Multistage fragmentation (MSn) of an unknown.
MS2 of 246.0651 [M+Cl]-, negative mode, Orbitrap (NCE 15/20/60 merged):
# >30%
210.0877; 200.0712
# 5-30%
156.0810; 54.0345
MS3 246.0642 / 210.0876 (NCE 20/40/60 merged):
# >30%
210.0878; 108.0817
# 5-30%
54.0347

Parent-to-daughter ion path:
C9H13ClN3O3-, minus ClH gives C9H12N3O3-
Question: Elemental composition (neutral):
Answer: C9H13N3O3
Question: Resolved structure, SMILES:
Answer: Cn1cc(C2OCCCC2C(=O)O)nn1
